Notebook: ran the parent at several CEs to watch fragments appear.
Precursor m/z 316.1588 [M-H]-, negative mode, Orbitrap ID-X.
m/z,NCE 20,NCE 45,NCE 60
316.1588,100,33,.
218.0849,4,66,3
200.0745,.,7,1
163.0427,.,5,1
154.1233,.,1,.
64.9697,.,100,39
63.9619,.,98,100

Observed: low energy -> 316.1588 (C15H26NO4S-) base peak; high energy -> 63.9619 (O2S-) base peak.
Write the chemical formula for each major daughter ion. 218.0849 C9H16NO3S-; 64.9697 HO2S-; 63.9619 O2S-. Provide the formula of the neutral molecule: C15H27NO4S. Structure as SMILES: O=S(=O)(CCC1CCOC1)NC1CCCC12CCOCC2.
